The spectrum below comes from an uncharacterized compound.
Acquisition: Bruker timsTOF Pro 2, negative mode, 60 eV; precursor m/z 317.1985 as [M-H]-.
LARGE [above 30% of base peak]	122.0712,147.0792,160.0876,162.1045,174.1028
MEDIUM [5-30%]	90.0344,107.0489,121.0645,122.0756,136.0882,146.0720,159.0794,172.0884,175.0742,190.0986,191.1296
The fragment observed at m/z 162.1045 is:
C9H12N3-
Composition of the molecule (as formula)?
C17H26N4O2
Contained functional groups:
amide, alcohol
Propose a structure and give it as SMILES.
CCc1nnc(C2CC(O)C(CNC(=O)C(C)=C3CCC3)C2)[nH]1
